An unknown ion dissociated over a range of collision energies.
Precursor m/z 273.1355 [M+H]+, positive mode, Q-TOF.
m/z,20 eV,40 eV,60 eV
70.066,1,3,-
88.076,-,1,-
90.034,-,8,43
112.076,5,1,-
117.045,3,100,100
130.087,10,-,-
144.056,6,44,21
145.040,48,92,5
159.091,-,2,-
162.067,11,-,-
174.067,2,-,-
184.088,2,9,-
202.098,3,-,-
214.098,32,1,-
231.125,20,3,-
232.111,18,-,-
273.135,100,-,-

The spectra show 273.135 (C14H17N4O2+) as the strongest signal at low energy, with 117.045 (C7H5N2+) taking its place at high energy.
- MS2 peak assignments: 231.125 C12H15N4O+, 214.098 C12H12N3O+, 162.067 C8H8N3O+, 145.040 C8H5N2O+, 144.056 C8H6N3+, 117.045 C7H5N2+
- Write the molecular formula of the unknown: C14H16N4O2
- Candidate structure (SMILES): CC1(NC(=O)c2cc3cccn3cn2)CN(C(C)=O)C1
